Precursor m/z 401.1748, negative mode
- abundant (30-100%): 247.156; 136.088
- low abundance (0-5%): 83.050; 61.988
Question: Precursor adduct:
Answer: [M+Cl]-
Question: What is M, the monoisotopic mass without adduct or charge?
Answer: 366.2056
Question: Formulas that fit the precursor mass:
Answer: C17H31FO7 (0.0 ppm), C21H26N4O2 (-0.5 ppm), C11H24F2N10O2 (+0.6 ppm), C14H26N10S (-2.4 ppm), C18H32F2O3S (+3.8 ppm); 20 CHNOPSFCl formulas within 5 ppm
Question: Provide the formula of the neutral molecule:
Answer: C21H26N4O2
Question: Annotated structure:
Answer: Cn1nc2c(c1NC(=O)C1CCCN(C(=O)Cc3ccccc3)C1)CCC2
Question: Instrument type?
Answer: Orbitrap ID-X
Question: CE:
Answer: NCE 60%
